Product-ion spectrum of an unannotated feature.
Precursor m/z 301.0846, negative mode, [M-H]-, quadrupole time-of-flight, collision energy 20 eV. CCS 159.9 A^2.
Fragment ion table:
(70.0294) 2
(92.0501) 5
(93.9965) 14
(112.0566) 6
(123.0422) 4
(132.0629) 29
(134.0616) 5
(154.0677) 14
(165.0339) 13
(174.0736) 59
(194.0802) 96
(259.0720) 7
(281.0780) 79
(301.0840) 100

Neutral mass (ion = [M-H]-): 301.0846 + 1.0073 = 302.0919 Da.
Elemental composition C10H17F3N2O3S (+2.2 ppm, RDBE 2), picked from 53 formulas within 10 ppm.
Breaking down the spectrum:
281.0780 C10H15F2N2O3S-, loss of hydrogen fluoride (FH)
194.0802 C8H11F3NO-, loss of C2H5NO2S
174.0736 C8H10F2NO-, loss of C2H6FNO2S
132.0629 C6H8F2N-, loss of C4H8FNO3S
93.9965 CH4NO2S-, loss of C9H12F3NO
Observed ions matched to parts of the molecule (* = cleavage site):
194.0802 *CC(=O)N1CCCC(C(F)(F)F)C1
93.9965 *NS(C)(=O)=O
Note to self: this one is O=C(CCNS(C)(=O)=O)N1CCCC(C(F)(F)F)C1, C10H17F3N2O3S.
